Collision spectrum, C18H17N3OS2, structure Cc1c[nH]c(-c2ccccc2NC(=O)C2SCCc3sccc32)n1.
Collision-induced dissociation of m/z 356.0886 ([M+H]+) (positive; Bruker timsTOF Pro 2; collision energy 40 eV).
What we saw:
m/z	Height
154.9989	100.0
174.1033	39.0
121.0114	12.0
122.0186	6.7
157.0764	3.4
200.0825	2.7
111.0269	2.0
CCS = 179.7
